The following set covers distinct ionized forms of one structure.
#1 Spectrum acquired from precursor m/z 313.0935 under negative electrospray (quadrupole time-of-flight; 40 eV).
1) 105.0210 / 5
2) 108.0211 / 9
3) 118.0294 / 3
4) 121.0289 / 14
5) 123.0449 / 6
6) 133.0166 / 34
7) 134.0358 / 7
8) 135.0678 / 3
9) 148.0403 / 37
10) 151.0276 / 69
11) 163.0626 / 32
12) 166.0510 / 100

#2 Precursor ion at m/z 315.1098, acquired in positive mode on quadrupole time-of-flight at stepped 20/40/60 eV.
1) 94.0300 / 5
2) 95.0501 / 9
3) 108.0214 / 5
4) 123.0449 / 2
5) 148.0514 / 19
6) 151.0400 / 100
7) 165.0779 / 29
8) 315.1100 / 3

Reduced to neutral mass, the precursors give 314.1008 from 313.0935 as [M-H]-; 314.1025 from 315.1098 as [M+H]+.
formula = C15H14N4O4
fragments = from the [M+H]+ precursor, 165.0779 C7H9N4O+; 151.0400 C8H7O3+; 148.0514 C7H6N3O+; 95.0501 C6H7O+
smiles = COc1ccc(C(=O)NCc2nc(-c3ccco3)n[nH]2)c(O)c1
name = N-{[3-(furan-2-yl)-1H-1,2,4-triazol-5-yl]methyl}-2-hydroxy-4-methoxybenzamide
